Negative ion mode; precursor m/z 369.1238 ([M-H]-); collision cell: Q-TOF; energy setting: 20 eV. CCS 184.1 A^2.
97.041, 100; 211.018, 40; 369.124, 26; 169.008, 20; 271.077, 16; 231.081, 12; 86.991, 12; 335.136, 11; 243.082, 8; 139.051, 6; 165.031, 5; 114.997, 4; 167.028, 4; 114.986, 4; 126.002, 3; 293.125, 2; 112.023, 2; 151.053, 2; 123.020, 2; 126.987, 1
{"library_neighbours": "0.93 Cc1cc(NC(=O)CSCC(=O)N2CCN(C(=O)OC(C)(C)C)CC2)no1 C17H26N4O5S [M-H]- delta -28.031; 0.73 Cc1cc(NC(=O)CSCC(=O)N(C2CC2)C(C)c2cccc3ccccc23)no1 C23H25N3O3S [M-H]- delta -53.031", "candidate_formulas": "C15H22N4O5S (0.0 ppm), C12H24Cl2F4N4 (-0.9 ppm), C17H32Cl2S2 (-3.2 ppm), C17H24Cl2N4O (-4.4 ppm), C19H22N4S2 (+6.7 ppm); 109 CHNOPSFCl formulas within 10 ppm", "formula": "C15H22N4O5S", "fragments": "211.018 C8H7N2O3S-, 169.008 C6H5N2O2S-, 97.041 C4H5N2O-", "smiles": "COCC(=O)N1CCN(C(=O)CSCC(=O)Nc2cc(C)on2)CC1"}
